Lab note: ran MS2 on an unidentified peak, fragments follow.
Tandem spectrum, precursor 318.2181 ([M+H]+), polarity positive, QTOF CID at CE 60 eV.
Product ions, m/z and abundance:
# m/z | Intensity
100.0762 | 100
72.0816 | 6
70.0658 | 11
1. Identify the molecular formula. C18H27N3O2
2. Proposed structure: O=C(CN1CCOCC1)N1CCN(CCc2ccccc2)CC1
